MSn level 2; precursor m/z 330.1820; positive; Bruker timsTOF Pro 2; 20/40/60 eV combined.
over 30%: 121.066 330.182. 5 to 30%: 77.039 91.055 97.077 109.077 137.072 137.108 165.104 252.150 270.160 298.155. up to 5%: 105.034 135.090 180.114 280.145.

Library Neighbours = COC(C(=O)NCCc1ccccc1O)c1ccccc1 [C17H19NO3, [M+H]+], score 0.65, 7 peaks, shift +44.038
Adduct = [M+H-H2O]+
Candidate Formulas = C18H31ClFNS (+0.9 ppm), C18H25N3O4 (+2.3 ppm), C16H22FN7O (-4.9 ppm), C14H21N9O2 (+10.0 ppm); 35 CHNOPSFCl formulas within 10 ppm
Formula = C18H25N3O4
Fragments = 270.160 C16H20N3O+; 121.066 C8H9O+; 91.055 C7H7+
Rdbe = 8
Smiles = c12cccc(C(=O)N3CCN(C(=O)N(C)C)CC3(C)C)c1OCCO2
